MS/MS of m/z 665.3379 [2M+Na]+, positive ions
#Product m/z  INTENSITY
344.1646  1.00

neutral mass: 321.1740
formula: C18H24FNO3
instrument: Bruker timsTOF Pro 2
collision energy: 20 eV
ccs: 268.3
